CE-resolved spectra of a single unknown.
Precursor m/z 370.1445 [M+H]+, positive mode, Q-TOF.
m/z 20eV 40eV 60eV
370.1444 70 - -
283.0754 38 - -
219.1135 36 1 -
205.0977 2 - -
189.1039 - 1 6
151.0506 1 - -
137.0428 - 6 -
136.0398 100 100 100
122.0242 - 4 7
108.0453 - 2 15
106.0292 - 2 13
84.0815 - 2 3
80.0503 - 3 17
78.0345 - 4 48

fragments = 283.0754 C12H15N2O4S+, 219.1135 C12H15N2O2+, 136.0398 C7H6NO2+, 108.0453 C6H6NO+, 106.0292 C6H4NO+, 80.0503 C5H6N+, 78.0345 C5H4N+
formula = C16H23N3O5S
smiles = COc1ncccc1C(=O)N1CCCC(S(=O)(=O)N2CCOCC2)C1
name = 4-{[1-(2-methoxypyridine-3-carbonyl)piperidin-3-yl]sulfonyl}morpholine
